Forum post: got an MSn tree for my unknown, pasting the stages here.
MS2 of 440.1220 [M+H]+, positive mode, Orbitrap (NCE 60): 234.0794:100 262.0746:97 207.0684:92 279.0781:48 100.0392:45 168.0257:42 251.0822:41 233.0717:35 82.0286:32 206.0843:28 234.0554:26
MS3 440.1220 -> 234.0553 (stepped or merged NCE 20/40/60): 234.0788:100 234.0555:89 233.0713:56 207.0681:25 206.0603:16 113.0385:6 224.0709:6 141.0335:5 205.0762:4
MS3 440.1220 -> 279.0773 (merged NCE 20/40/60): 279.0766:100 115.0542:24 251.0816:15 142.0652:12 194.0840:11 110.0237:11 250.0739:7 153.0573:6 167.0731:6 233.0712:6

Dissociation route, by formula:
C23H17F3N3O3+ -(C8H9F3N2O)-> C15H8NO2+
C23H17F3N3O3+ -(C7H6F3N)-> C16H11N2O3+
- Predicted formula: C23H16F3N3O3
- What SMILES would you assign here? O=C(Nc1cccc(C(F)(F)F)c1)c1cccc2cc(Oc3cc(CO)ncn3)ccc12
